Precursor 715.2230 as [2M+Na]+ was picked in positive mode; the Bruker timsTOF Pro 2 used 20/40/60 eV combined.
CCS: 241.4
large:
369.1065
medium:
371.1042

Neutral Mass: 346.1163
Formula: C15H20F2N2O3S
